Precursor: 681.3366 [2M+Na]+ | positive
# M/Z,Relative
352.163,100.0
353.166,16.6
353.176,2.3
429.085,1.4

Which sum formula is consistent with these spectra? C18H23N3O3
Instrument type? Bruker timsTOF Pro 2
Energy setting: 40 eV
CCS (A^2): 280.3
